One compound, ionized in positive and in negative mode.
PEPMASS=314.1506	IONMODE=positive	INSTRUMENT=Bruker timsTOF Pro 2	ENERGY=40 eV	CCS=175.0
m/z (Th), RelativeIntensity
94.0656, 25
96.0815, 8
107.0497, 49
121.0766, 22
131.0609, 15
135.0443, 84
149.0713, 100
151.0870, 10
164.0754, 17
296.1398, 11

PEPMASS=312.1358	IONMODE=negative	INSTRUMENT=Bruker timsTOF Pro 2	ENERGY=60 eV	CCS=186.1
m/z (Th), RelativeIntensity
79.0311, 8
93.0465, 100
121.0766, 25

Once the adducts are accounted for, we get 313.1433 from 314.1506 as [M+H]+, 313.1431 from 312.1358 as [M-H]-.
{"formula": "C17H19N3O3", "fragments": "from the [M+H]+ precursor, 149.0713 C8H9N2O+, 135.0443 C8H7O2+, 131.0609 C8H7N2+, 121.0766 C7H9N2+, 107.0497 C7H7O+", "smiles": "CC(C)c1ncncc1C(=O)N(C)Cc1ccc(C(=O)O)cc1"}
